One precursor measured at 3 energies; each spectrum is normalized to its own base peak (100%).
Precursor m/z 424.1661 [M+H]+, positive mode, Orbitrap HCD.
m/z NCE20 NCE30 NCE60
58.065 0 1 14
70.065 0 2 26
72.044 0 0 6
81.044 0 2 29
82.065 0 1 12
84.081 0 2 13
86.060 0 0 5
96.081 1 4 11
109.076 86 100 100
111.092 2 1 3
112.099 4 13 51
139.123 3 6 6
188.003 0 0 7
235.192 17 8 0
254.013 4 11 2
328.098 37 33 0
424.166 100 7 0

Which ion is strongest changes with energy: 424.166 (C20H28Cl2N5O+) at the low end, 109.076 (C6H9N2+) at the high end.
Fragments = 328.098 C15H20Cl2N3O+; 254.013 C12H10Cl2NO+; 235.192 C13H23N4+; 112.099 C6H12N2+; 109.076 C6H9N2+; 96.081 C6H10N+; 84.081 C5H10N+; 82.065 C5H8N+
Formula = C20H27Cl2N5O
Smiles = C1CN(Cc2nccn2CC)CCN(C(C)C(=O)Nc2cccc(Cl)c2Cl)C1
Name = N-(2,3-dichlorophenyl)-2-{4-[(1-ethyl-1H-imidazol-2-yl)methyl]-1,4-diazepan-1-yl}propanamide
